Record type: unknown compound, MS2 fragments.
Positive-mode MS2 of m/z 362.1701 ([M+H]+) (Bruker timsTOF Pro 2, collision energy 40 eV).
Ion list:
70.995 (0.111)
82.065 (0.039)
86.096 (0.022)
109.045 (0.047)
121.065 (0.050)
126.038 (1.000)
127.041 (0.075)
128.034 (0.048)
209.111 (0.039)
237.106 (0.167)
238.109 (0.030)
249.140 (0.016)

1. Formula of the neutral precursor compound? C19H24FN3OS
2. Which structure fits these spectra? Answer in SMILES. CCc1nc(CN2CCC(C(=O)NCc3ccc(F)cc3)CC2)cs1
3. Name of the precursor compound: 1-[(2-ethyl-1,3-thiazol-4-yl)methyl]-N-[(4-fluorophenyl)methyl]piperidine-4-carboxamide
